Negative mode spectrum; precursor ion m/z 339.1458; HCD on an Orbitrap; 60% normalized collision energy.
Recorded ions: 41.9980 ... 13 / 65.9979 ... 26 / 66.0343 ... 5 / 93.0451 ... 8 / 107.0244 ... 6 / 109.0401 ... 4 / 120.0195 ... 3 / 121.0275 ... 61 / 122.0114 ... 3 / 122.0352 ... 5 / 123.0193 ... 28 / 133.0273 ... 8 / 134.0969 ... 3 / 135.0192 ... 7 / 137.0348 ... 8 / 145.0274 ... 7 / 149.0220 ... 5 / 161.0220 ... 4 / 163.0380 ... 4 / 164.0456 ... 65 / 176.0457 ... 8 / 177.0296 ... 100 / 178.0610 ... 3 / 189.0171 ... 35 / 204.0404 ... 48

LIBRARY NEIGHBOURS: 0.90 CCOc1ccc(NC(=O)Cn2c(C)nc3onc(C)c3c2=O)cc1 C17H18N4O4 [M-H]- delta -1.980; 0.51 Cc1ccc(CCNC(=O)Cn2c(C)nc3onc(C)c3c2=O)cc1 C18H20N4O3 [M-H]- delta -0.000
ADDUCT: [M-H]-
FORMULA: C18H20N4O3
DIAGNOSTIC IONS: 41.9980 = cyanate
GROUPS: amide, benzene ring, pyrimidine
SMILES: Cc1cc(C)c(NC(=O)Cn2c(C)nc3onc(C)c3c2=O)c(C)c1
NAME: 2-{3,6-DIMETHYL-4-OXO-4H,5H-[1,2]OXAZOLO[5,4-D]PYRIMIDIN-5-YL}-N-(2,4,6-TRIMETHYLPHENYL)ACETAMIDE
